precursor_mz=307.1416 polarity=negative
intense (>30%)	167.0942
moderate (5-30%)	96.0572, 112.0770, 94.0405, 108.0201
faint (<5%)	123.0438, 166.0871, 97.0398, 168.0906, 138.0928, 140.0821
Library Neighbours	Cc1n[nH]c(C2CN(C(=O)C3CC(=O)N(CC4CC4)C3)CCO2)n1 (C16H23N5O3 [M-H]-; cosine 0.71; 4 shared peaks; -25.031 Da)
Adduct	[M-H]-
Formula	C14H20N4O4
Fragments	167.0942 C7H11N4O-, 112.0770 C6H10NO-, 96.0572 C4H6N3-
Rdbe	7
Smiles	CC(NC(=O)C1CCCC1)C(=O)Nc1cnn(CC(=O)O)c1
Instrument	Bruker timsTOF Pro 2
Collision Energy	40 eV
Ccs	169.6
